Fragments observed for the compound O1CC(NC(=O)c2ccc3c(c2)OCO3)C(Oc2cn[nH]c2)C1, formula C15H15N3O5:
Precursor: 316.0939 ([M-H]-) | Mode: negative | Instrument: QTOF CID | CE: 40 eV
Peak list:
mz, Int.
82.0177, 100
83.0255, 11
84.0092, 8
91.0192, 23
93.0353, 8
109.0407, 5
120.0212, 5
121.0304, 34
148.0407, 4
149.0220, 2
160.0386, 3
164.0343, 11
176.0358, 3
178.0491, 4
206.0464, 16
CCS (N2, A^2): 173.5
